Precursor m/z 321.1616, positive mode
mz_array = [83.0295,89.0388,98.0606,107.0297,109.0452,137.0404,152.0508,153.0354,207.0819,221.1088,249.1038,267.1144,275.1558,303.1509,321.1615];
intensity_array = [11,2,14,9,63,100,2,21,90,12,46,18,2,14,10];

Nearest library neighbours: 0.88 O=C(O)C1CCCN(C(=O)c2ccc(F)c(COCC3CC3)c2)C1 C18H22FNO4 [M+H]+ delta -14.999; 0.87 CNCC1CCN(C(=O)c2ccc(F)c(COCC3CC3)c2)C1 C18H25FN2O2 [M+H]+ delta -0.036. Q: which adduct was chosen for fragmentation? [M+H]+. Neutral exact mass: 320.1536. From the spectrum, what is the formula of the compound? C17H21FN2O3. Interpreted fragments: 249.1038 C13H14FN2O2+, 207.0819 C12H12FO2+, 153.0354 C8H6FO2+, 137.0404 C8H6FO+, 109.0452 C7H6F+. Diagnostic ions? 109.0452 = fluorobenzyl. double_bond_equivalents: 8. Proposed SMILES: CN1CCC(NC(=O)c2ccc(F)c(COCC3CC3)c2)C1=O. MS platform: Bruker timsTOF Pro 2. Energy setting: stepped 20/40/60 eV. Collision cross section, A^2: 179.1.
